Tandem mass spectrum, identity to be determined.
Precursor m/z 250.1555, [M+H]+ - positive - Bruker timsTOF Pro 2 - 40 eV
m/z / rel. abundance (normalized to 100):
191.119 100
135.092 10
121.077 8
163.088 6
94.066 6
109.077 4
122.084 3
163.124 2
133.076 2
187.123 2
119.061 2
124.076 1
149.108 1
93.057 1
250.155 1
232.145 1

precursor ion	C13H20N3O2+
formula	C13H19N3O2
smiles	Cc1cnccc1N1CCCC(O)(CC(N)=O)C1
